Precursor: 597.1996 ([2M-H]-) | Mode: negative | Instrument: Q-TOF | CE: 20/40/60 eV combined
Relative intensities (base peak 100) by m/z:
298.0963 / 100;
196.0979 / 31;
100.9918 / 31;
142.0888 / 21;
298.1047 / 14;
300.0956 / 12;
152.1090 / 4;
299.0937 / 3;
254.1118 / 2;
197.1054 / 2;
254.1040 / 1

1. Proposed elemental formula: C13H18ClN3O3
2. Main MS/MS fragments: 298.0963 C13H17ClN3O3-; 196.0979 C10H14NO3-; 152.1090 C9H14NO-; 142.0888 C7H12NO2-; 100.9918 C3H2ClN2-
3. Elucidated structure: CC1CCC(C(=O)O)CN1C(=O)CCn1cc(Cl)cn1
